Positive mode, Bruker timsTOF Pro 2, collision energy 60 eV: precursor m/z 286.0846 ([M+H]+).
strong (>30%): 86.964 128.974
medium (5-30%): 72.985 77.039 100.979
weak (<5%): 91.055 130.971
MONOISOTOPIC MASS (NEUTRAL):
285.0768
Which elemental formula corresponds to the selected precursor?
C13H17ClNO4+
Fragment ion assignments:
128.974 C5H2ClO2+; 100.979 C4H2ClO+; 72.985 C3H2Cl+
m/z 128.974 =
C5H2ClO2+
If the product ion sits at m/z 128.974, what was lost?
C8H15NO2
Assigned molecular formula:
C13H16ClNO4
Note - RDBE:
6
Groups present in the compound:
amide; alcohol; furan; aryl chloride
Give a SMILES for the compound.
O=C(NC1CC(O)C12CCOCC2)c1ccoc1Cl
